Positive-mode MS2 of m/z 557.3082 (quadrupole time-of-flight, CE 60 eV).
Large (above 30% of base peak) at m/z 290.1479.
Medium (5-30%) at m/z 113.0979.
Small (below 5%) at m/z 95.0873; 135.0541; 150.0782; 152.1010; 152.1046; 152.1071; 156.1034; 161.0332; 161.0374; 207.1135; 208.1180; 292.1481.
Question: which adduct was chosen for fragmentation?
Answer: [2M+Na]+
Question: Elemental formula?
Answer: C13H21N3O3
Question: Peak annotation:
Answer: 290.1479 C13H21N3NaO3+; 113.0979 C7H13O+
Question: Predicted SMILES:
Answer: C1CCCC(C(C)NC(=O)NCc2cc(C)on2)O1
